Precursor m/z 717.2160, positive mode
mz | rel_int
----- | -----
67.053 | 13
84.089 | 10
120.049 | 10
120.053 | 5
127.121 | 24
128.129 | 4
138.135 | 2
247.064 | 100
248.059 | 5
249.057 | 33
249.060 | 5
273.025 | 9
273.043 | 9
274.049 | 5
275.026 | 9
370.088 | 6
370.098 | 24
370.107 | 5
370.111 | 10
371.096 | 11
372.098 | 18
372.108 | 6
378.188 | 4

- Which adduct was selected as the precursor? [2M+Na]+
- Write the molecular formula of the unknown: C16H18ClN5O2
- Assigned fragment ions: 120.053 C4H7N3Na+; 67.053 C5H7+
- Which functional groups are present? lactam, urea, benzene ring, pyrazole, aryl chloride
- Connectivity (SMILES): Cn1ccc(NC(=O)NC2CCCN(c3ccccc3Cl)C2=O)n1
- MS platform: Bruker timsTOF Pro 2
- Energy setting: 60 eV
- CCS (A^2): 258.6
